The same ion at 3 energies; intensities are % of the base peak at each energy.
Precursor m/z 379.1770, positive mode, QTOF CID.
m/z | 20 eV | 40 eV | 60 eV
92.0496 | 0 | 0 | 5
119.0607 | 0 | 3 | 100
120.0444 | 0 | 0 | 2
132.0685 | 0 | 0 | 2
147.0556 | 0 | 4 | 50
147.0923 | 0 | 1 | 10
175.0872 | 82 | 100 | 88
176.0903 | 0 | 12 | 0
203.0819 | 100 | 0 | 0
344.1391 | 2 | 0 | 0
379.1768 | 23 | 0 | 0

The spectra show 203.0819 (C11H11N2O2+) as the strongest signal at low energy, with 119.0607 (C7H7N2+) taking its place at high energy.
{"adduct": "[M+H]+", "fragments": "203.0819 C11H11N2O2+, 175.0872 C10H11N2O+, 147.0923 C9H11N2+, 147.0556 C8H7N2O+, 119.0607 C7H7N2+", "formula": "C21H22N4O3", "smiles": "CCn1c(=O)n(CC(=O)Nc2cccc(C3CCC(=O)N3)c2)c2ccccc21"}
